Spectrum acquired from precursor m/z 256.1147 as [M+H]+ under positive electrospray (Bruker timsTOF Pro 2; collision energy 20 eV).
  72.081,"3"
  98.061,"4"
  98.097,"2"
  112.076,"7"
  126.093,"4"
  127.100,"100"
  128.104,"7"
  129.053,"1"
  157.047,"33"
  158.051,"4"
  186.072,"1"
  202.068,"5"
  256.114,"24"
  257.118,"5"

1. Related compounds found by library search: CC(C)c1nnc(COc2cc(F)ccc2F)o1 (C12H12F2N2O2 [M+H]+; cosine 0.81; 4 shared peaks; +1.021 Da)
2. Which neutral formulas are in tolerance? C13H15F2NO2 (+1.3 ppm), C8H13N7O3 (-2.2 ppm), C16H17NS (-2.9 ppm), C10H22ClNO2S (+5.7 ppm); 15 CHNOPSFCl formulas within 10 ppm
3. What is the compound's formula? C13H15F2NO2
4. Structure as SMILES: c1c(OC(C)C(=O)NCC2CC2)ccc(F)c1F
